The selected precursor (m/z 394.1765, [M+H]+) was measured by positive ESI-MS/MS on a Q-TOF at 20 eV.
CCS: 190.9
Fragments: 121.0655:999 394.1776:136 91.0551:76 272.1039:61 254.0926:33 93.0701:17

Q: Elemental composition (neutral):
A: C22H23N3O4
Q: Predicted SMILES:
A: c1ccc(OC)c(COC2CCN(C(=O)c3n[nH]c4ccccc4c3=O)CC2)c1
